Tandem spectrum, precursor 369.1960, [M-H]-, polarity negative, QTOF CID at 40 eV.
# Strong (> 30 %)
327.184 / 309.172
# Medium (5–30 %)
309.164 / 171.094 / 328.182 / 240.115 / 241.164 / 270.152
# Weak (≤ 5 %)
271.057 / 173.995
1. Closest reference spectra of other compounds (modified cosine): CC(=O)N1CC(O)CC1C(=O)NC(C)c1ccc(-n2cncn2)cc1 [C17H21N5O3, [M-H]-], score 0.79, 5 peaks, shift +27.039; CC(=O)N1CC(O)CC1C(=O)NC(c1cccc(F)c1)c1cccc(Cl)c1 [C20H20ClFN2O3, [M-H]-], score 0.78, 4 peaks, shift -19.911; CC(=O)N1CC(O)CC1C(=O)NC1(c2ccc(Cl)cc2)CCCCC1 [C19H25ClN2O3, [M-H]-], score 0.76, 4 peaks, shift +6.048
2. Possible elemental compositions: C10H24F6N8 (+1.3 ppm), C12H28ClFN8O2 (+6.7 ppm), C20H26N4O3 (+7.5 ppm); 55 CHNOPSFCl formulas within 10 ppm
3. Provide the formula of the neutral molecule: C20H26N4O3
4. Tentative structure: CC(=O)N1CC(O)CC1C(=O)NC(C)c1ccc(-n2nc(C)cc2C)cc1
5. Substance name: (2R,4R)-1-acetyl-N-{1-[4-(3,5-dimethyl-1H-pyrazol-1-yl)phenyl]ethyl}-4-hydroxypyrrolidine-2-carboxamide
